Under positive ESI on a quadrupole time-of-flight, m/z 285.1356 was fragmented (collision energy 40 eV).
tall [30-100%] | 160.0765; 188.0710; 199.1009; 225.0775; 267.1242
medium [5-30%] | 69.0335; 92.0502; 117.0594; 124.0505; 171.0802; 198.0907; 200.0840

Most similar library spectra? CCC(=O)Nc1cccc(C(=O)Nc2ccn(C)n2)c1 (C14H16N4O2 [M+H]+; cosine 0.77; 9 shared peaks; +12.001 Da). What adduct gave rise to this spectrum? [M+H]+. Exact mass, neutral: 284.1273. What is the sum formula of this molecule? C15H16N4O2. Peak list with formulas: 267.1242 C15H15N4O+, 225.0775 C12H9N4O+, 188.0710 C11H10NO2+. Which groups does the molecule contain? amide, benzene ring, pyrazole. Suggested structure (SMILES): Cn1ccc(NC(=O)c2cccc(NC(=O)C3CC3)c2)n1.
